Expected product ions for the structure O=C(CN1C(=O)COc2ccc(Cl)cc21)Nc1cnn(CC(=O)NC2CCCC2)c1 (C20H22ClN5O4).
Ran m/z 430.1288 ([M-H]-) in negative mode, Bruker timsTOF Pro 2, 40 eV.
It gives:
107.012=7  108.020=4 [C4H2N3O-]  122.035=7 [C5H4N3O-]  142.006=4 [C6H5ClNO-]  150.012=19 [C8H5ClN-]
151.990=31 [C7H3ClNO-]  154.006=21 [C7H5ClNO-]  166.006=12 [C8H5ClNO-]  168.022=46 [C8H7ClNO-]  179.986=100 [C8H3ClNO2-]
182.001=96 [C8H5ClNO2-]  194.001=52 [C9H5ClNO2-]  196.018=17 [C9H7ClNO2-]  207.125=5 [C10H15N4O-]  221.997=38 [C10H5ClNO3-]
233.105=25 [C11H13N4O2-]  372.125=7 [C18H19ClN5O2-]  374.139=6 [C18H21ClN5O2-]  402.134=7 [C19H21ClN5O3-]  430.130=3 [C20H21ClN5O4-]
